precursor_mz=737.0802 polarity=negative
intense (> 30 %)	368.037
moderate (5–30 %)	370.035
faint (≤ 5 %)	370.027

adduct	[2M-H]-
formula	C16H16ClNO5S
fragments	368.037 C16H15ClNO5S-
instrument	Bruker timsTOF Pro 2
collision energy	20 eV
ccs	246.5
